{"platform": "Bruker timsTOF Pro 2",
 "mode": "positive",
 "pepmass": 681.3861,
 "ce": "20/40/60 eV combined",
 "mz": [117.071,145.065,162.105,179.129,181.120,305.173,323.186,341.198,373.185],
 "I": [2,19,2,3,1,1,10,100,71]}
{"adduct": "[2M+H]+", "formula": "C19H24N4O2", "rdbe": "10", "smiles": "Cn1cnnc1C1CC(O)C(CNC(=O)c2cccc3c2CCC3)C1"}
